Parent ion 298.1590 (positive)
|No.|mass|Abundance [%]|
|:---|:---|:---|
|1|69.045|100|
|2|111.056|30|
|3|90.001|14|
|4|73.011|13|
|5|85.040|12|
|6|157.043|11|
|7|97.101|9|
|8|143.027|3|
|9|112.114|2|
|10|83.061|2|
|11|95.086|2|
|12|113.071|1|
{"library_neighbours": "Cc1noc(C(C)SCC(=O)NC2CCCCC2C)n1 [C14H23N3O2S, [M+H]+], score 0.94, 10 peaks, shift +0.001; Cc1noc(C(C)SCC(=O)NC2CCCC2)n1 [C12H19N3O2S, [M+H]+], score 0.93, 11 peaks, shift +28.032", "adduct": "[M+H]+", "formula": "C14H23N3O2S", "precursor_ion": "C14H24N3O2S+", "smiles": "C1CC(C)CCC1NC(=O)CSC(C)c1nc(C)no1", "instrument": "Bruker timsTOF Pro 2", "collision_energy": "60 eV", "ccs": "174.6"}
